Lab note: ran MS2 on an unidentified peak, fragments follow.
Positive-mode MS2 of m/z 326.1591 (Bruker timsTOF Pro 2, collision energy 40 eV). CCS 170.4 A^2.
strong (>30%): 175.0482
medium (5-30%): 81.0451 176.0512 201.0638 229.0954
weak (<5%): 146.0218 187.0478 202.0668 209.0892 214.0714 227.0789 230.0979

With [M+H]+ as the ion type, we get M = 326.1591 - 1.0073 = 325.1518.
Candidates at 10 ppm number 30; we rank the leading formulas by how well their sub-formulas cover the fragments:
C10H24N5O5P +1.0 ppm, 90%
C15H18F3N5 +1.2 ppm, 90%
C9H20FN7O5 +2.5 ppm, 88%
C16H23NO6 -2.2 ppm, 86%
Result: C15H18F3N5 (+1.2 ppm, RDBE 8). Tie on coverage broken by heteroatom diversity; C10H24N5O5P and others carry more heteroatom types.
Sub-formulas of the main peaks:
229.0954 C11H12F3N2+, loss of C4H7N3
201.0638 C9H8F3N2+, loss of C6H11N3
175.0482 C7H6F3N2+, loss of C8H13N3
146.0218 C6H3F3N+, loss of C9H16N4
81.0451 C4H5N2+, loss of C11H14F3N3
Assign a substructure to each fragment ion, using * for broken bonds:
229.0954 *C1CCN(c2ccc(C(F)(F)F)cn2)CC1
146.0218 *c1ccc(C(F)(F)F)cn1
81.0451 *Cc1cc[nH]n1
So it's FC(F)(F)c1ccc(N2CCC(NCc3cc[nH]n3)CC2)nc1, which fits C15H18F3N5.
